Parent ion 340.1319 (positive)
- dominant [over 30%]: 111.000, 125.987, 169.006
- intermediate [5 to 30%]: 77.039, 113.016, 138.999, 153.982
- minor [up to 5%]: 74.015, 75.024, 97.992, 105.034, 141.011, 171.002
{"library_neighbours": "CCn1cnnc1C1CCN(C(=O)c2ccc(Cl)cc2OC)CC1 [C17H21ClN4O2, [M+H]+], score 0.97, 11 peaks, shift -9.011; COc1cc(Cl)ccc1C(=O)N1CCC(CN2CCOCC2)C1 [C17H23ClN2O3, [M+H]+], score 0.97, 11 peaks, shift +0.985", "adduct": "[M+H]+", "neutral_mass": "339.1237", "candidate_formulas": "C9H22N7O3PS (+1.1 ppm), C17H22ClNO4 (+2.6 ppm), C12H20ClF2N5O2 (-8.1 ppm), C11H21N3O9 (-9.3 ppm); 60 CHNOPSFCl formulas within 10 ppm", "formula": "C17H22ClNO4", "smiles": "CCOC(=O)CC1CCN(C(=O)c2ccc(Cl)cc2OC)CC1", "name": "ethyl 2-[1-(4-chloro-2-methoxybenzoyl)piperidin-4-yl]acetate", "instrument": "Bruker timsTOF Pro 2", "collision_energy": "60 eV", "ccs": "184.0"}
